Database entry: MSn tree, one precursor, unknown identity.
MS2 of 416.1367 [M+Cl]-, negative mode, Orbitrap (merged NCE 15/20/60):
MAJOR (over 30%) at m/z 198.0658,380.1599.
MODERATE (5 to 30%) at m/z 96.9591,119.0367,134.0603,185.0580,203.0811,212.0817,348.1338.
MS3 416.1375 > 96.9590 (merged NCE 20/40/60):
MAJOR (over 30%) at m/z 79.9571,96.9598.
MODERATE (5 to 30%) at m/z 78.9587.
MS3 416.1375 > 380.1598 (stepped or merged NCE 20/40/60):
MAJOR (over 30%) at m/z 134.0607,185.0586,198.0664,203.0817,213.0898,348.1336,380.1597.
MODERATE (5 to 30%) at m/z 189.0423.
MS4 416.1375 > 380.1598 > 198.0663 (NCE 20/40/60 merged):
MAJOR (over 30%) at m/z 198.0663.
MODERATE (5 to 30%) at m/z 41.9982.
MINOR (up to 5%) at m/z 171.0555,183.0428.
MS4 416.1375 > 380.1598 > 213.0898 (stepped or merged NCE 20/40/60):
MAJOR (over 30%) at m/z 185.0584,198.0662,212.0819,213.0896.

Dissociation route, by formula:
C21H23ClN3O4- -(ClH)-> C21H22N3O4- -(C10H14O3)-> C11H8N3O-
1. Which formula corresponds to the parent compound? C21H23N3O4
2. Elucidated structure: COC(=O)C(Cc1ccccc1)NC(=O)c1cc(C(C)C)nc2onc(C)c12
3. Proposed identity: EiM08-20111
